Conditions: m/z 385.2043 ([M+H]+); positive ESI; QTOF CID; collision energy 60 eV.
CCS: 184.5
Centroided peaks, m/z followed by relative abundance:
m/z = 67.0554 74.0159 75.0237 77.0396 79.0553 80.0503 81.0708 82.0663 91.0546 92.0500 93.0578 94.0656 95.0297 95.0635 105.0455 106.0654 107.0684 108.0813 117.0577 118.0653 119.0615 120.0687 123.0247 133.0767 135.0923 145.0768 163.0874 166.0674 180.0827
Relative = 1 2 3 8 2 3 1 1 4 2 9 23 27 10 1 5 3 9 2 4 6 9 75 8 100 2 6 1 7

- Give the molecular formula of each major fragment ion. 123.0247 C7H4FO+, 120.0687 C7H8N2+, 108.0813 C7H10N+, 95.0297 C6H4F+, 94.0656 C6H8N+
- Neutral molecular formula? C21H25FN4O2
- Which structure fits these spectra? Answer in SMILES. Cn1ncc2c1CC(C(=O)N1CCCN(C(=O)c3cccc(F)c3)CC1)CC2
